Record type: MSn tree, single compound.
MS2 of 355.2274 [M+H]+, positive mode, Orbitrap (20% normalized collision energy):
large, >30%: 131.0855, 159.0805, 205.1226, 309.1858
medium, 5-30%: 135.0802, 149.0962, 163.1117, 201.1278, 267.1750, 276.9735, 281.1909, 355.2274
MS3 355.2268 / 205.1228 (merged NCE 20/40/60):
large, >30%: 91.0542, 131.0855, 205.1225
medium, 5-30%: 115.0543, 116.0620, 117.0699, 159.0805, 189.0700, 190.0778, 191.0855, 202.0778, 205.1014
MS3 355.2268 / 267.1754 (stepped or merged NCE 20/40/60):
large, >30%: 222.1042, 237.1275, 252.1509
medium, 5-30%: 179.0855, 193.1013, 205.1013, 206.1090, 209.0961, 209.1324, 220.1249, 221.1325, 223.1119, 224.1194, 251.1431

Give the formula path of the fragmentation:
C23H31O3+, minus C10H14O gives C13H17O2+
C23H31O3+, minus C4H8O2 gives C19H23O+
FORMULA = C23H30O3
NAME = etretinate
SMILES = CCOC(=O)C=C(C)C=CC=C(C)C=Cc1c(C)cc(OC)c(C)c1C
